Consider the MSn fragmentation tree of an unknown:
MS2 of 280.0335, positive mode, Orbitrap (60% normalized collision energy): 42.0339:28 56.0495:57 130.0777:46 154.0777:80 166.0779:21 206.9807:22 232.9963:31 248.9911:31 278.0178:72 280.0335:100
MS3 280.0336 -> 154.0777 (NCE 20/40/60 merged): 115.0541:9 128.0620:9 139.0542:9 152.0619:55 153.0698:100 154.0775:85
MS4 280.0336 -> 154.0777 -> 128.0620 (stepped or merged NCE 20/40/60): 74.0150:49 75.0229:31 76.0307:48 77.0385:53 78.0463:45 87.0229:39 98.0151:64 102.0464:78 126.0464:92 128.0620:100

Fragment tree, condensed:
C13H15BrNO+ -(CH5BrNO)-> C12H10+ -(C2H2)-> C10H8+
ADDUCT	[M+H]+
FORMULA	C13H14BrNO
SMILES	C1(=O)c2cc(Br)ccc2CC12CCNCC2
